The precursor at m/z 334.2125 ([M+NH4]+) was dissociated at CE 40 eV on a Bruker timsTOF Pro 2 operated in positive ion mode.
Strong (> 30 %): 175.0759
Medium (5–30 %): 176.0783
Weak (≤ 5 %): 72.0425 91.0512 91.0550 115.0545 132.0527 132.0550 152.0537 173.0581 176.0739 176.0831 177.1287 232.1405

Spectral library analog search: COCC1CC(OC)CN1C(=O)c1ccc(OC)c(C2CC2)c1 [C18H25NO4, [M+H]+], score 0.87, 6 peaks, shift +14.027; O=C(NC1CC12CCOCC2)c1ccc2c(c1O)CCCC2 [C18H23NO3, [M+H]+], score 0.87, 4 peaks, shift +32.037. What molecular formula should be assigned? C18H24N2O3. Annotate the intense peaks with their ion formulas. 175.0759 C11H11O2+, 115.0545 C9H7+. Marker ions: 91.0550 = benzyl/tropylium. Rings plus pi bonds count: 8. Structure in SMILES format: COc1ccc(C(=O)NC2CCC(=O)NC2(C)C)cc1C1CC1.
